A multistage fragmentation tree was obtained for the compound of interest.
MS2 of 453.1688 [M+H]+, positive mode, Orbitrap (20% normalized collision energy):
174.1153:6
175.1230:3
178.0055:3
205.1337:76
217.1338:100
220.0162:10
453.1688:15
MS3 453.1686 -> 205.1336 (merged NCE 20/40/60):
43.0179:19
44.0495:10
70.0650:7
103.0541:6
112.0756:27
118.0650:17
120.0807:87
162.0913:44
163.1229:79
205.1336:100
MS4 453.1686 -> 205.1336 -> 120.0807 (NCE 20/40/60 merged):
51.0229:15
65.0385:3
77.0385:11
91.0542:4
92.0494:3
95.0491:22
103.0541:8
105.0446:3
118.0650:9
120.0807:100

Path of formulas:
C24H26ClN4O3+ -(C12H9ClN2O2)-> C12H17N2O+ -(C4H7NO)-> C8H10N+
Composition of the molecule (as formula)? C24H25ClN4O3. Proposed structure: C(=O)(NCc1ccccc1N1CCN(C(C)=O)CC1)c1c(-c2ccccc2Cl)noc1C.
